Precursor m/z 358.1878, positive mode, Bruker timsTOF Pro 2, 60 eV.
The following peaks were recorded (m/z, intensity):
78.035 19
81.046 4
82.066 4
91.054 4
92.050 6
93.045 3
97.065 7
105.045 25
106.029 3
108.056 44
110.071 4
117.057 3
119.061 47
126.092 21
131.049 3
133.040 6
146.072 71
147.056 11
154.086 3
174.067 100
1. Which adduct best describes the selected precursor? [M+H]+
2. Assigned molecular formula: C18H23N5O3
3. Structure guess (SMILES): C(=O)(NC)C12CCOCC1CN(C(=O)c1cnc3cc(C)nn3c1C)C2
